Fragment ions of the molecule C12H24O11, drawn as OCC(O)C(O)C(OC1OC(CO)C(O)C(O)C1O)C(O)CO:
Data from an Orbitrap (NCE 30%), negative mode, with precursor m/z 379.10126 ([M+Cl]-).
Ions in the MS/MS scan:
[59.01328,63]
[71.01322,40]
[89.02380,100]
[101.02378,41]
[113.02377,27]
[119.03425,29]
[179.05527,52]
[343.12317,53]
